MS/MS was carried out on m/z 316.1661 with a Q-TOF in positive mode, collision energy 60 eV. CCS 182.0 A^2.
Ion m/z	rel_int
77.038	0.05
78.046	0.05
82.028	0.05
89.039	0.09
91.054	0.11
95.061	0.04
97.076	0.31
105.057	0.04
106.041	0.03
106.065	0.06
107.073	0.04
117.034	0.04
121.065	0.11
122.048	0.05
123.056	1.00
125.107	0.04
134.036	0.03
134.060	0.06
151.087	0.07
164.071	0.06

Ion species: [M+H]+. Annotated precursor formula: C17H22N3O3+. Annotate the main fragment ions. 123.056 C6H7N2O+, 121.065 C8H9O+, 97.076 C5H9N2+, 91.054 C7H7+, 89.039 C7H5+. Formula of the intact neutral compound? C17H21N3O3. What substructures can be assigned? ester, amide, methoxy, benzene ring, pyrazole. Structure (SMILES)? CCn1nc(C)c(C(=O)Nc2ccc(C(=O)OC)cc2C)c1C.
